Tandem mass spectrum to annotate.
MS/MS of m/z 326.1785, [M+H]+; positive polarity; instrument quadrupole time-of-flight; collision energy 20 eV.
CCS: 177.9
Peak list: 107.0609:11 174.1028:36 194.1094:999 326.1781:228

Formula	C18H20FN5
Smiles	N#Cc1ccc(CNCC2CC(F)CN2Cc2ncccn2)cc1
